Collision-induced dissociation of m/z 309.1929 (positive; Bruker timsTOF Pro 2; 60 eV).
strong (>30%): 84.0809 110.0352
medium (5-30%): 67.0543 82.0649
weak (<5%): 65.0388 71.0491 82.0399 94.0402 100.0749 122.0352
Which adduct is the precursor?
[M+H]+
Monoisotopic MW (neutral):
308.1848
Formula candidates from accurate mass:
C12H25FN4O4 (-1.2 ppm), C15H24N4O3 (+2.5 ppm), C13H29N2O4P (-2.8 ppm), C10H22F2N8O (-9.2 ppm); 14 CHNOPSFCl formulas within 10 ppm
Which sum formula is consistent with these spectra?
C15H24N4O3
Which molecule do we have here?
ethyl 5-amino-1-(1-butanoylpiperidin-4-yl)-1H-imidazole-4-carboxylate
Predicted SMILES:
CCCC(=O)N1CCC(n2cnc(C(=O)OCC)c2N)CC1
